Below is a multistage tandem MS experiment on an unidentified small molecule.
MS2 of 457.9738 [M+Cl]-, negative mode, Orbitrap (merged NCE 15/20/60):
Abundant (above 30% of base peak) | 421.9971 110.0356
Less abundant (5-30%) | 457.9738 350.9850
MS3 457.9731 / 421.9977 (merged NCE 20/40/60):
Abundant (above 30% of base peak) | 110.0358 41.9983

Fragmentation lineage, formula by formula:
C17H12Cl4N5O2-, minus ClH gives C17H11Cl3N5O2-
FORMULA	C17H12Cl3N5O2
CLASS	Benzophenones
SMILES	NC(=O)c1nnn(Cc2cc(Cl)c(C(=O)c3ccc(Cl)cc3)c(Cl)c2)c1N
NAME	Carboxyamidotriazole
